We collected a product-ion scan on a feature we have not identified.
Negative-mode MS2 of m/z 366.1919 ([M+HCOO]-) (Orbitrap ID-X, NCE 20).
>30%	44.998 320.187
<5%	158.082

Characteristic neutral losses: CH2O2 (formic acid from the adduct) to 320.187. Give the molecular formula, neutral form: C18H27NO4. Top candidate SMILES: COCCC(C)(O)CNC(=O)C1(c2ccccc2)CCOCC1.
